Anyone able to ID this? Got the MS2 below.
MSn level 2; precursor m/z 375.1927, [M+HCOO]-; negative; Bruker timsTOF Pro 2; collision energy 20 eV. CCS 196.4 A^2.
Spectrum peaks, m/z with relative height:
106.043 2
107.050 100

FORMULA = C19H26N2O3
SMILES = Cc1ccc(OCCNC(=O)C2CCCN(C(=O)C3CC3)C2)cc1
